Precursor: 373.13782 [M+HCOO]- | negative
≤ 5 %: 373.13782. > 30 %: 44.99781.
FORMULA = C16H19F3N2O2
SMILES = Cc1nc(C(F)(F)F)ccc1C(=O)N1CCC(O)C12CCCC2
INSTRUMENT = Orbitrap ID-X
COLLISION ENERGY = NCE 15/20/60 merged
